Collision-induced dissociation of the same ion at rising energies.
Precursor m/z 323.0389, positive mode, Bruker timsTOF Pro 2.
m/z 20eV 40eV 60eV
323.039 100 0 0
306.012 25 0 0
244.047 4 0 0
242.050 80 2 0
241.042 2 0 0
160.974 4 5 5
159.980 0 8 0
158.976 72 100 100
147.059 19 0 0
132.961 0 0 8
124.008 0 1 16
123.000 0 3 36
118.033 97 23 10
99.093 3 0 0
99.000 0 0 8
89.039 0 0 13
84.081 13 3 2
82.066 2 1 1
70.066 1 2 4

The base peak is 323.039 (C12H17Cl2N2O2S+) when the collision energy is low and 158.976 (C7H5Cl2+) when it is high.
{"adduct": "[M+H]+", "formula": "C12H16Cl2N2O2S", "smiles": "Clc1cc(Cl)cc(CS(=O)(=O)N2CCCC2CN)c1"}
